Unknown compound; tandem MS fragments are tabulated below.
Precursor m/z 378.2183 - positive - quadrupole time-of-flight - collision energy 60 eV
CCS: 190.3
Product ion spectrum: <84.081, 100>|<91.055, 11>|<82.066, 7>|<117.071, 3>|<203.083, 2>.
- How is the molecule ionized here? [M+H]+
- So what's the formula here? C23H27N3O2
- What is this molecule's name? 1-ethyl-2-{[2-(2-phenylethyl)pyrrolidin-1-yl]methyl}-1H-1,3-benzodiazole-5-carboxylic acid
- Proposed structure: CCn1c(CN2CCCC2CCc2ccccc2)nc2cc(C(=O)O)ccc21
